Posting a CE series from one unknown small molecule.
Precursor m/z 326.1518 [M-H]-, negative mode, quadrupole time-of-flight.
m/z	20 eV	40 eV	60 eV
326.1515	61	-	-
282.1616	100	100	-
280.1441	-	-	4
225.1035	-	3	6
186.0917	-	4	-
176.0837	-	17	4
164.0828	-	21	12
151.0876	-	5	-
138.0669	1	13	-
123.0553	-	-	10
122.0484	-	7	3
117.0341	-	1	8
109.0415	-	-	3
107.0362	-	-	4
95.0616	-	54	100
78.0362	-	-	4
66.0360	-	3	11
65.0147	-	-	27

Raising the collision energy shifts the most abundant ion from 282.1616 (C17H20N3O-) to 95.0616 (C5H7N2-).
What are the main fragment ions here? 282.1616 C17H20N3O-, 176.0837 C9H10N3O-, 164.0828 C8H10N3O-, 138.0669 C6H8N3O-, 123.0553 C6H7N2O-, 95.0616 C5H7N2-, 66.0360 C4H4N-, 65.0147 C3HN2-. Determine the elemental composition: C18H21N3O3. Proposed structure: C1(c2ccccc2C(=O)O)CCN(C(=O)c2cc(CC)[nH]n2)CC1.
